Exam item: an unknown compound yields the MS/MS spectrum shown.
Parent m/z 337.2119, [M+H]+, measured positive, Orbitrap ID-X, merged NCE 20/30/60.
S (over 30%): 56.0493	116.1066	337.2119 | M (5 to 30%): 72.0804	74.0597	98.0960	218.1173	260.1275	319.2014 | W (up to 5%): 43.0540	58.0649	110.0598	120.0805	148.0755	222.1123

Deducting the [M+H]+ adduct from the precursor gives 337.2119 - 1.0073 = 336.2046 Da.
With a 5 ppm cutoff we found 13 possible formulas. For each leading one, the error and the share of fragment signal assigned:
C16H30F2N2OS -0.2 ppm, 95%
C18H28N2O4 -0.8 ppm, 96%
C11H25FN8O3 +3.7 ppm, 91%
m/z 218.1173: C13H16NO2+ (C18H28N2O4); unassigned (C16H30F2N2OS).
The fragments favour C18H28N2O4 (-0.8 ppm; RDBE 6).
Key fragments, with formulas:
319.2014 C18H27N2O3+, loss of water (H2O)
260.1275 C15H18NO3+, loss of C3H11NO
116.1066 C6H14NO+, loss of C12H15NO3
98.0960 C6H12N+, loss of C12H17NO4
74.0597 C3H8NO+, loss of C15H21NO3
72.0804 C4H10N+, loss of C14H19NO4
56.0493 C3H6N+, loss of C15H23NO4
Identified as acebutolol (C18H28N2O4); SMILES: CCCC(=O)Nc1ccc(OCC(O)CNC(C)C)c(C(C)=O)c1
